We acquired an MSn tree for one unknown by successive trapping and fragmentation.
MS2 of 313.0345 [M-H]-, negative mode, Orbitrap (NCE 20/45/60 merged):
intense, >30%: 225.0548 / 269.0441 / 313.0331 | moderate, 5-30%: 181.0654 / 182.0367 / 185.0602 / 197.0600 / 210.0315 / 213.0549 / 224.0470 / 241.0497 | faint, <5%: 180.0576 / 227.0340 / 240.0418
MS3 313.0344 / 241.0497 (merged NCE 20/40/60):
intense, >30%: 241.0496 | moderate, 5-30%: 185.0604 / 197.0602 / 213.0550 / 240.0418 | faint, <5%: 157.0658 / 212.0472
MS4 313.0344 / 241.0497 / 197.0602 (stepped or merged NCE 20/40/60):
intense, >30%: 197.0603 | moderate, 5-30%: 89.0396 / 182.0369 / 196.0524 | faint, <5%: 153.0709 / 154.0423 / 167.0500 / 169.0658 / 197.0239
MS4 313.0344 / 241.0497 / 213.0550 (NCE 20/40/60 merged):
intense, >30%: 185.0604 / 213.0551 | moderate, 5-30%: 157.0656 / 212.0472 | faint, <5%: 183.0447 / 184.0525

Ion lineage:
C16H9O7-, minus C2O3 gives C14H9O4-, minus CO2 gives C13H9O2-
C16H9O7-, minus C2O3 gives C14H9O4-, minus CO gives C13H9O3-
formula	C16H10O7
class	Benzenoids > Anthracenes > Anthracenecarboxylic acids and derivatives
np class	Polyketides > Polycyclic aromatic polyketides
name	Endocrocin
smiles	Cc1cc2c(c(O)c1C(=O)O)C(=O)c1c(O)cc(O)cc1C2=O
